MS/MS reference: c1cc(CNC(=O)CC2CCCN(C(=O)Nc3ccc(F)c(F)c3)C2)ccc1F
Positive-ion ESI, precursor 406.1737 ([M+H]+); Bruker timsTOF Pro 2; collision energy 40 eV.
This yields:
**5 to 30%** 126.0916 [C7H12NO+],277.1350 [C15H18FN2O2+]
**over 30%** 109.0450 [C7H6F+]
